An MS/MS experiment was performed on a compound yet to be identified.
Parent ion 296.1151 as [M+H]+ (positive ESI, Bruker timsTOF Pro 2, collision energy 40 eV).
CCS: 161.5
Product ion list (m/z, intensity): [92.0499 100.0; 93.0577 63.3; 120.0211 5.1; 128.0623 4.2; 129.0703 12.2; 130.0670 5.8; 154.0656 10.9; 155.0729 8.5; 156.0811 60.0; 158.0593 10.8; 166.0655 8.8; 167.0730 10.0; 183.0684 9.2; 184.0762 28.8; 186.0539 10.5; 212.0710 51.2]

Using [M+H]+, the arithmetic 296.1151 - 1.0073 gives 295.1078 Da for M.
Exam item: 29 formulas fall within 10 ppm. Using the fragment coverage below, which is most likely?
C12H14FN5O3 -0.8 ppm, 96%
C7H15ClFN9O +2.1 ppm, 89%
C15H13N5O2 +3.0 ppm, 99%
C10H19FN3O4P -6.4 ppm, 86%
Fragment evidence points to C15H13N5O2; deviation +3.0 ppm, 12 rings plus double bonds.
Sub-formulas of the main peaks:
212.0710 C13H10NO2+, loss of C2H4N4
184.0762 C12H10NO+, loss of C3H4N4O
167.0730 C12H9N+, loss of C3H5N4O2
156.0811 C11H10N+, loss of C4H4N4O2
154.0656 C11H8N+, loss of C4H6N4O2
93.0577 C6H7N+, loss of C9H7N4O2
92.0499 C6H6N+, loss of C9H8N4O2
Everything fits 3-[(pyridin-3-yl)methoxy]-N-(4H-1,2,4-triazol-3-yl)benzamide, C15H13N5O2, SMILES c1ccc(COc2cccc(C(=O)Nc3nnc[nH]3)c2)cn1.
